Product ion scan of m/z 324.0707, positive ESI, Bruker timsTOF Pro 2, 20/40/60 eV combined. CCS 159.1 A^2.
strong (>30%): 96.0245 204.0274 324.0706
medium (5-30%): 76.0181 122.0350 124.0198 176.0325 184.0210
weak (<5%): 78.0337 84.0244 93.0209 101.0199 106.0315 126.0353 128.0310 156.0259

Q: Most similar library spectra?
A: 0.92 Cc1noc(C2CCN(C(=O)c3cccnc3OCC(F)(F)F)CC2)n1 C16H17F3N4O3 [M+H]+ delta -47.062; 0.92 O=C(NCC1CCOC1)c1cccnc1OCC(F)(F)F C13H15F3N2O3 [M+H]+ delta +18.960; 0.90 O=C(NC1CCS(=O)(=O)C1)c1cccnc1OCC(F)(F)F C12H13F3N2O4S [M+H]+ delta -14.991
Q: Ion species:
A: [M+H]+
Q: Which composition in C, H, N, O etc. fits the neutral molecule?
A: C13H8F3N5O2
Q: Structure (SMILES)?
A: c1(OCC(F)(F)F)ncccc1-c1nc(-c2cnccn2)no1
